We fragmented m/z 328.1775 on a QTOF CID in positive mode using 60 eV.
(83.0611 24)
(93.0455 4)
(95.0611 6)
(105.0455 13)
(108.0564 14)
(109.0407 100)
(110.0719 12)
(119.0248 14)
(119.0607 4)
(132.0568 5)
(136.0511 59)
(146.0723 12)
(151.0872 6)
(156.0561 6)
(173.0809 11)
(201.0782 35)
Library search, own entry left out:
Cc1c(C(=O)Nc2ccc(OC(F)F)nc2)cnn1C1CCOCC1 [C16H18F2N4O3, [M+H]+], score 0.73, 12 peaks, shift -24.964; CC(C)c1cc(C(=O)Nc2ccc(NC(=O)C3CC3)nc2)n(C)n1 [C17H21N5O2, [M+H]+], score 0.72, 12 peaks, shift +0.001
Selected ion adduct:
[M+H]+
Formulas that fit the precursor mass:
C17H21N5O2 (+2.1 ppm), C13H29NO6S (-4.1 ppm), C12H22ClN9 (+4.8 ppm), C14H27F2NO3S (+6.9 ppm), C12H19F2N9 (-8.9 ppm); 30 CHNOPSFCl formulas within 10 ppm
Which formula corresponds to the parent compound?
C17H21N5O2
What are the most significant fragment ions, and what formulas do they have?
201.0782 C10H9N4O+; 136.0511 C6H6N3O+; 119.0248 C6H3N2O+; 109.0407 C5H5N2O+; 83.0611 C4H7N2+
Structure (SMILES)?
Cc1cc(C(=O)Nc2ccc(NC(=O)C3CC3)nc2)nn1C(C)C
